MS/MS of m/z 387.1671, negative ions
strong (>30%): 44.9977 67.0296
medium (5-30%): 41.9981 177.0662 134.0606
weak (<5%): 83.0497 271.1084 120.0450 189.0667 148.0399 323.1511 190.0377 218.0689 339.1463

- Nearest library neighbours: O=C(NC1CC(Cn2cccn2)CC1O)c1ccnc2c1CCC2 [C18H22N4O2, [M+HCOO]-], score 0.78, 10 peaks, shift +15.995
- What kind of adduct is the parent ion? [M+HCOO]-
- Neutral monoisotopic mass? 342.1692
- Molecular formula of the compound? C18H22N4O3
- Loss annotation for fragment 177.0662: C10H14N2O3
- Which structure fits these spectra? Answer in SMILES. C1COc2ncc(C(=O)NC3CC(Cn4cccn4)CC3O)cc2C1
- Which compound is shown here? rac-N-[(1R,2R)-2-hydroxy-4-[(1H-pyrazol-1-yl)methyl]cyclopentyl]-2H,3H,4H-pyrano[2,3-b]pyridine-6-carboxamide
- MS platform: Orbitrap ID-X
- CE: 60% (normalized)
